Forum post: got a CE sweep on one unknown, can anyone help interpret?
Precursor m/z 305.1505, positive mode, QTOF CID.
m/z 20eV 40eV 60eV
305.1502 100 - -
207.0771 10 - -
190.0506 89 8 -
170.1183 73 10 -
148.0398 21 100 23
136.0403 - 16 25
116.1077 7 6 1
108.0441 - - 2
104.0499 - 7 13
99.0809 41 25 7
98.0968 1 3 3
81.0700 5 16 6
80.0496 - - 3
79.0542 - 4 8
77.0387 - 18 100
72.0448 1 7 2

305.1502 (C16H21N2O4+) rules the low-energy spectrum, and 77.0387 (C6H5+) rules the high-energy one.
{"adduct": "[M+H]+", "formula": "C16H20N2O4", "name": "3-(2-oxo-2,3-dihydro-1,3-benzoxazol-3-yl)-N-[1-(oxolan-2-yl)ethyl]propanamide", "smiles": "CC(NC(=O)CCn1c(=O)oc2ccccc21)C1CCCO1"}
